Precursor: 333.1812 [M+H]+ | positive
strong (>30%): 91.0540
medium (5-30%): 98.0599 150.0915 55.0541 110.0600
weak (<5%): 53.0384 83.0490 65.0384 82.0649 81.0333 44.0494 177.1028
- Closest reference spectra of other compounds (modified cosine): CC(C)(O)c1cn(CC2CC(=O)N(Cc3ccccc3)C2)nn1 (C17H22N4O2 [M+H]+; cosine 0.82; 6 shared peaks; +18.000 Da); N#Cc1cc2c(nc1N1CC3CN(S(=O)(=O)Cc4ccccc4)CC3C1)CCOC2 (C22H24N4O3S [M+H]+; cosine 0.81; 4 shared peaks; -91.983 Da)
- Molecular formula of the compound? C18H24N2O4
- Anyone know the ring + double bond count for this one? 8
- Compound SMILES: NC(=O)CC1CN(C(=O)C2(OCc3ccccc3)CCOCC2)C1
- Assigned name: 2-{1-[4-(benzyloxy)oxane-4-carbonyl]azetidin-3-yl}acetamide
- Instrument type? Orbitrap ID-X
- Collision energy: NCE 60
